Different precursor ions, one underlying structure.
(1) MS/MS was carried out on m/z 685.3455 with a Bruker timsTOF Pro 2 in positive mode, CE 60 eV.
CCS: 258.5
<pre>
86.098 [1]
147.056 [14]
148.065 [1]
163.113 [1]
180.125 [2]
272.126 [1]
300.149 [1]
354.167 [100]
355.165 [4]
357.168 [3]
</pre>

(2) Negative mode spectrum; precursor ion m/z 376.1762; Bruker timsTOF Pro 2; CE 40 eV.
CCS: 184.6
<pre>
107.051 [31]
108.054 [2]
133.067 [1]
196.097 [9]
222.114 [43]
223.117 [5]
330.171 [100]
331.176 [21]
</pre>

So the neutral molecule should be 331.1781 from 685.3455 as [2M+Na]+, 331.1780 from 376.1762 as [M+HCOO]-.
formula: C19H25NO4
fragments: from the [M+HCOO]- precursor, 330.171 C19H24NO4-, 222.114 C12H16NO3-, 196.097 C10H14NO3-, 107.051 C7H7O-
smiles: CC(Cc1cccc(O)c1)NC(=O)C12CCC(C(=O)O)(CC1)CC2
